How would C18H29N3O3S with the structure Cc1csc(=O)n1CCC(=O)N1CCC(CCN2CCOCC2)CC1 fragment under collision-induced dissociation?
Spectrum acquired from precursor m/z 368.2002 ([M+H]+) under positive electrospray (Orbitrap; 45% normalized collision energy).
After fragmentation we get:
m/z  rel. int.  Ion
55.018  46.4  C3H3O+
100.076  2.6  C5H10NO+
112.112  28.4  C7H14N+
116.016  23.3  C4H6NOS+
128.016  9.7  C5H6NOS+
166.123  11.5  C10H16NO+
170.027  100.0  C7H8NO2S+
253.191  15.2  C14H25N2O2+
